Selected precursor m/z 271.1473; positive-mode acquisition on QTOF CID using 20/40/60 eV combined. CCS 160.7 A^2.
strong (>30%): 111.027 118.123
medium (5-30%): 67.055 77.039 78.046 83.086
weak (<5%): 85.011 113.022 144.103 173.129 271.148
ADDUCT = [M+H]+
FORMULA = C13H22N2O2S
SMILES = Cc1ccsc1CNC(=O)NC(CO)CC(C)C
NAME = 3-(1-hydroxy-4-methylpentan-2-yl)-1-[(3-methylthiophen-2-yl)methyl]urea
